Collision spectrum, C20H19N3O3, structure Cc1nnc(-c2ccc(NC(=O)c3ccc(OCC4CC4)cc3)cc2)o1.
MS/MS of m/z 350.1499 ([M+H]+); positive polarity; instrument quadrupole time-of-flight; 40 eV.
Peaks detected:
strong (>30%): 121.0291 [C7H5O2+]
medium (5-30%): 175.0761 [C11H11O2+] 177.0680 296.1034 [C16H14N3O3+]
weak (<5%): 93.0347 [C6H5O+] 120.0452 [C7H6NO+] 134.0605 [C8H8NO+] 240.0664 294.1127
CCS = 198.7
